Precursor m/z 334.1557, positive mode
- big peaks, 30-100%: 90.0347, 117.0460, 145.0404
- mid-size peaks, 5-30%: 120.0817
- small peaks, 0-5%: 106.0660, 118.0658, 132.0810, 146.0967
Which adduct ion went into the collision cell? [M+H]+. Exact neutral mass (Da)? 333.1477. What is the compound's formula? C20H19N3O2. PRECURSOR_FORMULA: C20H20N3O2+. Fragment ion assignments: 145.0404 C8H5N2O+, 117.0460 C7H5N2+, 90.0347 C6H4N+. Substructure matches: amide; benzene ring. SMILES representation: CC1CCCN(C(=O)c2n[nH]c(=O)c3ccccc23)c2ccccc21. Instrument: Bruker timsTOF Pro 2. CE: 60 eV. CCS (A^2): 173.4.
